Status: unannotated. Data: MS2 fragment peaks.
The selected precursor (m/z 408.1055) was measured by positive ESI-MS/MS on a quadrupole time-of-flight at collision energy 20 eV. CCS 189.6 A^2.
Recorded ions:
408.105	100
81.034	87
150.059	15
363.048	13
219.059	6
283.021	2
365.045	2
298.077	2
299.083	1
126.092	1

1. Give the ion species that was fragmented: [M+H]+
2. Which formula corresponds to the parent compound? C18H21N3O4S2
3. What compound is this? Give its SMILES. CN(C)S(=O)(=O)CCCSc1nc2ccccc2c(=O)n1Cc1ccco1
